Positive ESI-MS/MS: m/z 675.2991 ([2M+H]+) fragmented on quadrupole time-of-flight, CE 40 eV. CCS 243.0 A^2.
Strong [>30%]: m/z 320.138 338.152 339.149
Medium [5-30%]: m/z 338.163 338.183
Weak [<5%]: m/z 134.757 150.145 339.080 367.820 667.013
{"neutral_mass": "337.1445", "formula": "C18H24ClNO3", "smiles": "COc1cccc(Cl)c1C(=O)N1CCCC1C1CCCCC1O"}
